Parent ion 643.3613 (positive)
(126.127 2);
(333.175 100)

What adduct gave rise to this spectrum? [2M+Na]+. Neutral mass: 310.1857. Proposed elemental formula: C17H24F2N2O. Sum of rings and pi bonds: 6. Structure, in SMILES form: CC(NC(=O)C(N)CC1CCCCC1)c1ccc(F)c(F)c1. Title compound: 2-amino-3-cyclohexyl-N-[1-(3,4-difluorophenyl)ethyl]propanamide. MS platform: Bruker timsTOF Pro 2. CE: 40 eV. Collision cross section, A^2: 252.9.
